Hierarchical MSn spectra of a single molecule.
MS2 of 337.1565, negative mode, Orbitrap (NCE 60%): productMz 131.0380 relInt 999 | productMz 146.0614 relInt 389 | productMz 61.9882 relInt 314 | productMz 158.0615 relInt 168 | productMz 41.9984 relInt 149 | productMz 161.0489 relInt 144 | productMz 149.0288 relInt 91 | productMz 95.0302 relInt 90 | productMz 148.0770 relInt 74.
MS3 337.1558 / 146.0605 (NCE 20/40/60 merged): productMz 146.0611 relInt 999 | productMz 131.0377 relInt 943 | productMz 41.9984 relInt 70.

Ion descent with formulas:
C20H21N2O3-, minus C11H13NO2 gives C9H8NO-
1. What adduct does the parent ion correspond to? [M-H]-
2. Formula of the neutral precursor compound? C20H22N2O3
3. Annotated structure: CNC(=O)c1cccc(CCNC(=O)c2cccc3c2CCOC3)c1
